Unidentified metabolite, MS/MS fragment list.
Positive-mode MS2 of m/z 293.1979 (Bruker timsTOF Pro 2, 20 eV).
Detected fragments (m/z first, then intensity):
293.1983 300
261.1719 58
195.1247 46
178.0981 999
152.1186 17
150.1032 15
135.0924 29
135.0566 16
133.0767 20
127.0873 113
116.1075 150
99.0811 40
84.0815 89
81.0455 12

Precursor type [M+H]+; M(neutral) = 293.1979 - 1.0073 = 292.1906 Da.
Mass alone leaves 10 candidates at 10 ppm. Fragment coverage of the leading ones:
C12H25FN4O3 -1.5 ppm, 29%
C15H24N4O2 +2.4 ppm, 100%
C10H25ClN8 +5.3 ppm, 72%
C8H21FN10O +7.7 ppm, 95%
Given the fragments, C15H24N4O2 is the most plausible formula (+2.4 ppm; RDBE 6).
Which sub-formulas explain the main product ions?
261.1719 C14H21N4O+, loss of methanol (CH4O)
178.0981 C9H12N3O+, loss of C6H13NO
127.0873 C6H11N2O+, loss of C9H14N2O
116.1075 C6H14NO+, loss of C9H11N3O
84.0815 C5H10N+, loss of C10H15N3O2; tetrahydropyridinium (piperidine type)
Likely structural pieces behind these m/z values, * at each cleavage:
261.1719 *CC(NC(=O)N1CCCCC1c1cn[nH]c1)C1CC1
178.0981 *C(=O)N1CCCCC1c1cn[nH]c1
127.0873 *NC(=O)N1CCCCC1*
116.1075 *NC(COC)C1CC1
The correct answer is N-(1-cyclopropyl-2-methoxyethyl)-2-(1H-pyrazol-4-yl)piperidine-1-carboxamide, C15H24N4O2, SMILES COCC(NC(=O)N1CCCCC1c1cn[nH]c1)C1CC1.
